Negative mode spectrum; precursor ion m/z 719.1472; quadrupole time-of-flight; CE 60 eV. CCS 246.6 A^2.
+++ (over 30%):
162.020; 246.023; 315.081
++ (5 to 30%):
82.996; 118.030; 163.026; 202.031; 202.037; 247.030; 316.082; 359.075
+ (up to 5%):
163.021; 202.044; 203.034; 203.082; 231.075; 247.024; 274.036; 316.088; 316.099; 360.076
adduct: [2M-H]-
formula: C17H16N2O5S
groups: carboxylic acid; amide; benzene ring; morpholine; thiophene
smiles: O=C(Nc1cccc(C(=O)N2CCOCC2C(=O)O)c1)c1cccs1
